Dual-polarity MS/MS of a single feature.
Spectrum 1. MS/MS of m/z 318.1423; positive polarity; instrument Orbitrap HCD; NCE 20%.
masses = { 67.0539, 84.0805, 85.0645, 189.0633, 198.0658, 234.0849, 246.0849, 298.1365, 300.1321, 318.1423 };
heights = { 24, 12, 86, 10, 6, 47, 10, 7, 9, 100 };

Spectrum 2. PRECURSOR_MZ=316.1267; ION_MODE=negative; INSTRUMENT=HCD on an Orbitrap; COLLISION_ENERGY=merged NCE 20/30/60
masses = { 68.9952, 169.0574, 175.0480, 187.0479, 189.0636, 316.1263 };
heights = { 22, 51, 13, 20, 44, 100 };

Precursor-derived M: 317.1350 from 318.1423 as [M+H]+; 317.1340 from 316.1267 as [M-H]-.
Formula: C14H18F3N3O2
Fragments: from the [M-H]- precursor, 189.0636 C8H8F3N2-, 187.0479 C8H6F3N2-, 175.0480 C7H6F3N2-, 169.0574 C8H7F2N2-, 68.9952 CF3-
Smiles: O=C(Cn1nc(C(F)(F)F)cc1C1CC1)NCC1CCCO1
